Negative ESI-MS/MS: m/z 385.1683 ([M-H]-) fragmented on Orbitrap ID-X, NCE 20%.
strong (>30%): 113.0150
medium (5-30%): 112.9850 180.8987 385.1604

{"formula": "C20H23FN4O3", "precursor_ion": "C20H22FN4O3-", "smiles": "COc1cccc(NC(=O)N2CC3CCCC3(COc3ncc(F)cn3)C2)c1"}
